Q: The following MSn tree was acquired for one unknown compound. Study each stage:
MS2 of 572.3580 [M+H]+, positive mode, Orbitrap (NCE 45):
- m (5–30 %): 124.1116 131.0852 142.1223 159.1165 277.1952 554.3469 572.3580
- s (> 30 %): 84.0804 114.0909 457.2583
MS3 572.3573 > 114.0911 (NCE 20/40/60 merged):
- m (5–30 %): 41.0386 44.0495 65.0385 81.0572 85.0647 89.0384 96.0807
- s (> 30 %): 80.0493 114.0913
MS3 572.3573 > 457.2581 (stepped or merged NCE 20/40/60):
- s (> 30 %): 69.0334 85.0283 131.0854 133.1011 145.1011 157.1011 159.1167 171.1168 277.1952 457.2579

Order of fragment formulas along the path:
C33H50NO7+ -(C27H38O6)-> C6H12NO+
C33H50NO7+ -(C6H13NO)-> C27H37O6+
Suggest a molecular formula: C33H49NO7
Structure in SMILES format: Cc1c(C(C)C2NCC(C)CC2O)ccc2c1CC1C2CC=C2CC(OC3OC(CO)C(O)C(O)C3O)CCC21C
Substance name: Veratrosine
Usual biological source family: Melanthiaceae
